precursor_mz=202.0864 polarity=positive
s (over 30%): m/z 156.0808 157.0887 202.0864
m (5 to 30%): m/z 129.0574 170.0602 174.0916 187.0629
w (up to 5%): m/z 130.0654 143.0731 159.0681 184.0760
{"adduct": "[M+H]+", "formula": "C12H11NO2", "fragments": "187.0629 C11H9NO2+; 157.0887 C11H11N+; 156.0808 C11H10N+", "groups": "carboxylic acid; benzene ring; pyridine", "smiles": "c1nc2ccccc2cc1C(C)C(=O)O", "name": "2-(quinolin-3-yl)propanoic acid", "instrument": "Orbitrap ID-X", "collision_energy": "NCE 45%"}
